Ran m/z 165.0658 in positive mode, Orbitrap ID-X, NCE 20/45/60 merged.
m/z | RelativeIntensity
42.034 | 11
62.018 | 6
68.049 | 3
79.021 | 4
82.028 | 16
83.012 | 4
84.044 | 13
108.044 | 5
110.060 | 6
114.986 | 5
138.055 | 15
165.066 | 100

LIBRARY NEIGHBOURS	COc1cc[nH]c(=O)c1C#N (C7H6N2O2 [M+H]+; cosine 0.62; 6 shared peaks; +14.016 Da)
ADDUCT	[M+H]+
CANDIDATE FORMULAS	C8H8N2O2 (-0.3 ppm)
FORMULA	C8H8N2O2
NEUTRAL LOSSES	CHN (hydrogen cyanide) to 138.055
NP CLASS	Alkaloids / Nicotinic acid alkaloids / Pyridine alkaloids
GROUPS	methoxy, nitrile, pyridine
SMILES	COc1ccn(C)c(=O)c1C#N
NAME	Ricinine
